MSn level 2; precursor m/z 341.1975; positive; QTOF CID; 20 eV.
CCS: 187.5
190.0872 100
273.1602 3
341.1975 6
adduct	[M+H]+
candidate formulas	C10H26FN8O2P (+0.5 ppm), C19H24N4O2 (+0.9 ppm), C17H29N2O3P (-4.0 ppm); 38 CHNOPSFCl formulas within 10 ppm
formula	C19H24N4O2
fragments	273.1602 C16H21N2O2+, 190.0872 C11H12NO2+
smiles	c1(N2CCOCC2)ccc(C(=O)N2CCCC2Cn2cccn2)cc1
name	4-(4-{2-[(1H-pyrazol-1-yl)methyl]pyrrolidine-1-carbonyl}phenyl)morpholine
